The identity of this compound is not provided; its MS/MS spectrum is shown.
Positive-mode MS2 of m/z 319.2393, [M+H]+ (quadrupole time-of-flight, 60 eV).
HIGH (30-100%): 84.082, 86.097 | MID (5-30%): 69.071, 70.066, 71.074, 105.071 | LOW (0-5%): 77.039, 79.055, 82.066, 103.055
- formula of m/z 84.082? C5H10N+
- Which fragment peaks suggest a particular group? 84.082 = tetrahydropyridinium (piperidine type); 77.039 = phenyl
- Formula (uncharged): C19H30N2O2
- Rings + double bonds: 6
- Which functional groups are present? amide; primary amine; benzene ring; piperidine
- Structure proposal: CC(C)(C)C(N)C(=O)N1CCC(OCCc2ccccc2)CC1
